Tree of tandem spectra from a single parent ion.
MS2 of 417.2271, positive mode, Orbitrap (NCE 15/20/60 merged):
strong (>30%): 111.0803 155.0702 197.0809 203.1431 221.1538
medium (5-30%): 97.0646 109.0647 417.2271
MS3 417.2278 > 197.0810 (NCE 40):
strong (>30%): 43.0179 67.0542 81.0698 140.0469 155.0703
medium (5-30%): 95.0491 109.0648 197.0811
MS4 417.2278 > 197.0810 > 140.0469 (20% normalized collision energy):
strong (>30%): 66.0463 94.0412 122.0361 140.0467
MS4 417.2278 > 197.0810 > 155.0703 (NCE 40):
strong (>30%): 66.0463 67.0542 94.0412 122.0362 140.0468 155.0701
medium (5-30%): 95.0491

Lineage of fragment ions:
C24H33O6+ -(C14H20O2)-> C10H13O4+ -(C3H5O)-> C7H8O3+
C24H33O6+ -(C14H20O2)-> C10H13O4+ -(C2H2O)-> C8H11O3+
What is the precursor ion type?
[M+H-H2O]+
Chemical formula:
C24H34O7
Which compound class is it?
Lipids and lipid-like molecules > Fatty Acyls > Fatty alcohols
NP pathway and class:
Polyketides / Linear polyketides
Canonical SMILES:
COc1c(C)c(C(C)(O)C(O)C(C)=CC(C)=CC2(C)OC(C)C3(C)OC23)oc(=O)c1C
Record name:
Verrucosidinol
Where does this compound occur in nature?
Penicillium aurantiogriseum
